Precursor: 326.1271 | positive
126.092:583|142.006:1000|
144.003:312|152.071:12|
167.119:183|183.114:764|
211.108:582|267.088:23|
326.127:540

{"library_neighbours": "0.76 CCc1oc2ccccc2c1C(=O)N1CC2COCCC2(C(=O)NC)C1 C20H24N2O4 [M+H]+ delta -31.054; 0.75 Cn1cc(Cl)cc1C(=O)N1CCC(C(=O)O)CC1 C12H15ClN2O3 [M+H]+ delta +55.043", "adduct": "[M+H]+", "candidate_formulas": "C15H20ClN3O3 (+1.6 ppm), C13H19N5O3S (-3.2 ppm), C13H17ClFN7 (-6.1 ppm), C12H24ClN3O3S (-8.8 ppm), C10H18ClF2N7O (-9.6 ppm); 46 CHNOPSFCl formulas within 10 ppm", "formula": "C15H20ClN3O3", "fragments": "183.114 C9H15N2O2+; 142.006 C6H5ClNO+; 126.092 C7H12NO+", "groups": "amide; pyrrolidine; aryl chloride", "smiles": "CNC(=O)C12CCOCC1CN(C(=O)c1cc(Cl)cn1C)C2", "instrument": "Bruker timsTOF Pro 2", "collision_energy": "20 eV", "ccs": "172.6"}
